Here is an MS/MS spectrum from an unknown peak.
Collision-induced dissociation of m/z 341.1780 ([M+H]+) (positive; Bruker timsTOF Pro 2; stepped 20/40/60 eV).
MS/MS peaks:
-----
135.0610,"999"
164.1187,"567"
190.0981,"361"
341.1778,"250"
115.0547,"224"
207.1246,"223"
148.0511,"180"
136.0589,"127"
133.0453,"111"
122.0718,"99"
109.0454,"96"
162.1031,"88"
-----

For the [M+H]+ case the neutral comes to 341.1780 - 1.0073 = 340.1707 Da.
Elemental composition C19H21FN4O (+2.3 ppm, RDBE 11), picked from 42 formulas within 10 ppm.
Fragment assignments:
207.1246 C10H15N4O+, loss of C9H7F
190.0981 C10H12N3O+, loss of C9H10FN
164.1187 C9H14N3+, loss of C10H8FNO
135.0610 C9H8F+, loss of C10H14N4O
115.0547 C9H7+, loss of C10H15FN4O
Our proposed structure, O=C(Nc1cccnc1N1CCCC1)NC1CCc2cc(F)ccc21, matches the formula C19H21FN4O.
